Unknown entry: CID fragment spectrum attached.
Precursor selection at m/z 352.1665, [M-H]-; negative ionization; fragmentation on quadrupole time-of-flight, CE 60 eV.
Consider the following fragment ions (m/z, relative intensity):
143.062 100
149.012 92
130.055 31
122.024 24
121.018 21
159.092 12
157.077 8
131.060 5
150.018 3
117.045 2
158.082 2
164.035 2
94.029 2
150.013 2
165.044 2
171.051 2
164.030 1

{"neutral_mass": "353.1739", "precursor_ion": "C20H22N3O3-", "formula": "C20H23N3O3", "groups": "amide, methoxy, benzene ring, imidazole", "smiles": "CCCc1nc2ccccc2n1CC(=O)Nc1ccc(OC)cc1OC"}
